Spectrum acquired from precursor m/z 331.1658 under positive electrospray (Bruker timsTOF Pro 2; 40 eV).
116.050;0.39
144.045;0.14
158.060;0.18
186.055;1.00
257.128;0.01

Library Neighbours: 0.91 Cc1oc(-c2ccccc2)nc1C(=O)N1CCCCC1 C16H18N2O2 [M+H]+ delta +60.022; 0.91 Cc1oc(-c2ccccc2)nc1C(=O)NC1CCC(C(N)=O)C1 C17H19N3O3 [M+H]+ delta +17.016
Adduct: [M+H]+
Formula: C18H22N2O4
Precursor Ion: C18H23N2O4+
Fragments: 186.055 C11H8NO2+; 158.060 C10H8NO+; 144.045 C9H6NO+; 116.050 C8H6N+
Smiles: c1ccccc1-c1nc(C(=O)N(C)C(C)(C)C(=O)OCC)c(C)o1
